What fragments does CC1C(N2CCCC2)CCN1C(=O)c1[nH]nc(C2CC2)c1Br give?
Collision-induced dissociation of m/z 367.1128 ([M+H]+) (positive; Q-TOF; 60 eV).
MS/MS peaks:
70.066 | 69 [C4H8N+]
77.039 | 150 [C6H5+]
78.047 | 427 [C6H6+]
84.081 | 259 [C5H10N+]
105.034 | 248
105.045 | 59 [C6H5N2+]
130.914 | 30
130.949 | 56
138.128 | 185 [C9H16N+]
156.929 | 123
157.960 | 36
212.967 | 999 [C7H6BrN2O+]
